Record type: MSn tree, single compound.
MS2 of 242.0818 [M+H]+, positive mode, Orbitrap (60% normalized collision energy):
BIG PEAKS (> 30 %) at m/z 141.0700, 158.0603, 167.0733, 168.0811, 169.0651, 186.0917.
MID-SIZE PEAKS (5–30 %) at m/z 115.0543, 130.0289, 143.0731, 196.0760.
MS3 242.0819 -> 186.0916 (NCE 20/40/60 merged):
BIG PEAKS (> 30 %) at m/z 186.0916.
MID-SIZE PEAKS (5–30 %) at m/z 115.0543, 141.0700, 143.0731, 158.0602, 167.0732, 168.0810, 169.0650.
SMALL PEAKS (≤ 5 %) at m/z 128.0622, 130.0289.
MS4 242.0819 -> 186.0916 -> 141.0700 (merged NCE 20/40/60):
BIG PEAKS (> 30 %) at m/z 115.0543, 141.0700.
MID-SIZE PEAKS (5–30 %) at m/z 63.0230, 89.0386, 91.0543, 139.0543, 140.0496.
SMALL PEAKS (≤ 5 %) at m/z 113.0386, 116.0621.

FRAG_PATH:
C14H12NO3+ -(C2O2)-> C12H12NO+ -(CH3NO)-> C11H9+
{"formula": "C14H11NO3", "smiles": "CC1(C)C(=O)NC2=C1C(=O)C(=O)c1ccccc12"}
